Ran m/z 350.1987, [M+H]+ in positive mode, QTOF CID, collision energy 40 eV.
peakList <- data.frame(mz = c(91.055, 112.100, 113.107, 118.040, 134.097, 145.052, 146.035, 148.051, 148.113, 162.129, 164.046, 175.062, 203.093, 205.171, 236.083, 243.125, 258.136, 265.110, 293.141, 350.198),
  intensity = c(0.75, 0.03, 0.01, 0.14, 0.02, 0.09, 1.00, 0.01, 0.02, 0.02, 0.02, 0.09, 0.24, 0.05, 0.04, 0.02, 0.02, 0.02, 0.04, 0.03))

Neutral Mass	349.1903
Fragments	293.141 C17H17N4O+; 205.171 C13H21N2+; 203.093 C10H11N4O+; 175.062 C8H7N4O+; 146.035 C7H4N3O+; 145.052 C7H5N4+; 118.040 C6H4N3+; 91.055 C7H7+
Diagnostic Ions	91.055 = benzyl/tropylium
Formula	C20H23N5O
Smiles	n1cc(C(=O)N2CCCN(Cc3ccccc3)CC2C)c2[nH]cnc2c1
